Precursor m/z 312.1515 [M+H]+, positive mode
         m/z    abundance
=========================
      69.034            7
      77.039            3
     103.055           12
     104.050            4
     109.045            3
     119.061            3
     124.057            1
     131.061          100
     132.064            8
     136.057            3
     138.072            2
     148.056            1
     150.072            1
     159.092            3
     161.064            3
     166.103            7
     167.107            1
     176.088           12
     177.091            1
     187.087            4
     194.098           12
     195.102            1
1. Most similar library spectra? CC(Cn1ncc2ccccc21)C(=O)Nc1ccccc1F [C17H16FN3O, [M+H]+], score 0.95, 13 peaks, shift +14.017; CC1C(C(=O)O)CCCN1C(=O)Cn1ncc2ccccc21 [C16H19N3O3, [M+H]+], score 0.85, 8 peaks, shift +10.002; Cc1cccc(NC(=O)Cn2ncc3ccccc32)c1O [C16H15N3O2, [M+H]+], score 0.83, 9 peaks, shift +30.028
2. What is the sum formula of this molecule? C18H18FN3O
3. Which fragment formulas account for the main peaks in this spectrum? 194.098 C11H13FNO+; 176.088 C11H11FN+; 69.034 C4H5O+
4. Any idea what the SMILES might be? Cc1ccc(F)cc1NC(=O)C(C)Cn1ncc2ccccc21
5. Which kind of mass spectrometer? Bruker timsTOF Pro 2
6. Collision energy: 40 eV
7. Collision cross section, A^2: 176.1
